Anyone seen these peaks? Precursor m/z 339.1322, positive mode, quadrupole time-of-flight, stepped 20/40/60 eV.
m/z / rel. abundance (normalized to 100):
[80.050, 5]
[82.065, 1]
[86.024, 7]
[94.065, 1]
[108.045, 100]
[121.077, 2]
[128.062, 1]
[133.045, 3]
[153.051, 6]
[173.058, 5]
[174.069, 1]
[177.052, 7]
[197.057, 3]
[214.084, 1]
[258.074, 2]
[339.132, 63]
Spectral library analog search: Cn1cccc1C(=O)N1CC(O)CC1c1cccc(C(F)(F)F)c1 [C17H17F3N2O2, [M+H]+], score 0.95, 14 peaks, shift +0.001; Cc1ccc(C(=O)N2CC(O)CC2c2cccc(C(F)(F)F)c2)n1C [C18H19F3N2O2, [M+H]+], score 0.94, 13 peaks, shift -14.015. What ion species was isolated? [M+H]+. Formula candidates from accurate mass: C12H15FN8O3 (-0.6 ppm), C17H17F3N2O2 (+2.1 ppm), C12H15F5N6 (-8.6 ppm), C23H15FN2 (+8.9 ppm); 72 CHNOPSFCl formulas within 10 ppm. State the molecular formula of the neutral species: C17H17F3N2O2. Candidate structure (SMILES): Cc1[nH]ccc1C(=O)N1CC(O)CC1c1cccc(C(F)(F)F)c1.
